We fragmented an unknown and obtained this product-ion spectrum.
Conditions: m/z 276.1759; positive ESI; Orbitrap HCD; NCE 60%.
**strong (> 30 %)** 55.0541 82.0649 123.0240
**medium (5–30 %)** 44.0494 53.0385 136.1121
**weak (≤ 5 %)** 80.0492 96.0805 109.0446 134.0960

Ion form [M+H]+; neutral M computed as 276.1759 - 1.0073 = 275.1686.
How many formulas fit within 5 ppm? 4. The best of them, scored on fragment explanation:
C17H22FNO +0.3 ppm, 100%
C7H20F3N7O +1.7 ppm, 8%
C14H23F2NO2 -3.9 ppm, 80%
C20H21N +4.4 ppm, 81%
The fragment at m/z 123.0240 argues against C20H21N, since only C17H22FNO gives a fit, namely C7H4FO+.
C17H22FNO is favoured by the fragmentation data (+0.3 ppm; RDBE 7).
Fragment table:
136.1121 C9H14N+, loss of C8H9FO
123.0240 C7H4FO+, loss of C10H19N
82.0649 C5H8N+, loss of C12H15FO
55.0541 C4H7+, loss of C13H16FNO
53.0385 C4H5+, loss of C13H18FNO
44.0494 C2H6N+, loss of C15H17FO
Assign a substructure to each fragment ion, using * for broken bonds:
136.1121 *C1CCN(CC2CC2)CC1
123.0240 *C(=O)c1ccc(F)cc1
55.0541 *CC1CC1
53.0385 *CC1CC1
The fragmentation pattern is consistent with O=C(CC1CCN(CC2CC2)CC1)c1ccc(F)cc1, formula C17H22FNO.
